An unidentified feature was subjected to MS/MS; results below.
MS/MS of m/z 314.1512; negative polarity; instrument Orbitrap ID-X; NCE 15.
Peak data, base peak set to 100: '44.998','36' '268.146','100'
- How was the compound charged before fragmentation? [M+HCOO]-
- Give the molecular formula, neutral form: C16H19N3O
- Connectivity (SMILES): Cc1ccc(NC(=O)C2CC2c2cncn2C)cc1C
